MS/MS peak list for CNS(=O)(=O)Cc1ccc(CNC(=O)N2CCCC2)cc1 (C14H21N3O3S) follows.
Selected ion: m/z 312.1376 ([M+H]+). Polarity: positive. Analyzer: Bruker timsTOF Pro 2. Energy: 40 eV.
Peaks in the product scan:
over 30%: 98.060, 104.063
5 to 30%: 72.082, 91.055, 103.055, 119.050, 120.057, 167.016, 198.059
up to 5%: 78.047, 146.061, 217.135
